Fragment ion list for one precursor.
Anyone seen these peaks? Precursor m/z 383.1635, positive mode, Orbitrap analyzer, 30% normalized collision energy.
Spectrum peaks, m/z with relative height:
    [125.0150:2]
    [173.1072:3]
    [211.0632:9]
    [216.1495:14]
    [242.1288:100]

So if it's [M+H]+, the molecule itself is 383.1635 - 1.0073 = 382.1562 Da.
Taking C21H23ClN4O from the 55 candidates at 5 ppm (+0.5 ppm error, RDBE 12).
Sub-formulas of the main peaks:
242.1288 C14H16N3O+, loss of C7H8ClN
216.1495 C13H18N3+, loss of C8H6ClNO
211.0632 C10H12ClN2O+, loss of C11H12N2
Fragment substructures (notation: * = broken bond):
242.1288 *C(=O)NCCn1nc(C)c(-c2ccccc2)c1C
216.1495 *NCCn1nc(C)c(-c2ccccc2)c1C
211.0632 *CCNC(=O)NCc1ccc(Cl)cc1
Everything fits Clc1ccc(CNC(=O)NCCn2nc(C)c(-c3ccccc3)c2C)cc1, a C21H23ClN4O molecule.
